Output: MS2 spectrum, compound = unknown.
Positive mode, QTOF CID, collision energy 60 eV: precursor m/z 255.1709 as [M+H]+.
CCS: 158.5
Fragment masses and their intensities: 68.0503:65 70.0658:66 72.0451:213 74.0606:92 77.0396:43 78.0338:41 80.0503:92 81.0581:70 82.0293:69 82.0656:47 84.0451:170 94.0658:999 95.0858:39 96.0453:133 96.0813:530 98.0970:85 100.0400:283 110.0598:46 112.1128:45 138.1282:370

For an [M+H]+ ion, the uncharged species has mass 255.1709 - 1.0073 = 254.1636 Da.
There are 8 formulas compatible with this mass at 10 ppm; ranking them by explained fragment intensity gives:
C13H22N2O3 +2.3 ppm, 100%
C11H19FN6 -7.5 ppm, 73%
C7H23N6O2P +6.3 ppm, 18%
C10H23FN2O4 -2.2 ppm, 8%
With C13H22N2O3, the peak at m/z 100.0400 becomes C4H6NO2+; with C11H19FN6 it stays unassigned.
Assigned: C13H22N2O3; ppm error +2.3; rings + double bonds 4.
Interpreting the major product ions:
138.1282 C9H16N+, loss of C4H7NO3
100.0400 C4H6NO2+, loss of C9H17NO
96.0813 C6H10N+, loss of C7H13NO3
94.0658 C6H8N+, loss of C7H15NO3
72.0451 C3H6NO+, loss of C10H17NO2
Suggested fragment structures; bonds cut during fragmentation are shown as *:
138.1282 *CC(*)CN1CCC(C)CC1
100.0400 *N1C(=O)CCC1=O
96.0813 *N1CCC(C)CC1
94.0658 *CN1CCC(*)CC1
Final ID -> C(O)(CN1CCC(C)CC1)CN1C(=O)CCC1=O | C13H22N2O3
